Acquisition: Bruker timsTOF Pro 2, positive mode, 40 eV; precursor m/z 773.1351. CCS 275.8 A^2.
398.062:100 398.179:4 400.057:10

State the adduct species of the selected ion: [2M+Na]+
Give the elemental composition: C14H18FN3O4S2
